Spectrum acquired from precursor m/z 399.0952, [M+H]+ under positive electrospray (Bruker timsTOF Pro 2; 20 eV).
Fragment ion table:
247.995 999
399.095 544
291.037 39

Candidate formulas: C16H19N2O8P (+0.1 ppm), C19H18N4O2S2 (+2.0 ppm), C18H23Cl2F3S (+7.4 ppm); 218 CHNOPSFCl formulas within 10 ppm. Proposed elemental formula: C19H18N4O2S2. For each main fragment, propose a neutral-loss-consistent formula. 291.037 C12H11N4OS2+; 247.995 C10H6N3OS2+. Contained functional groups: amide, thioether, benzene ring, thiazole. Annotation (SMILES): Cc1cccc(OCCNC(=O)CSc2nnc3sc4ccccc4n23)c1.
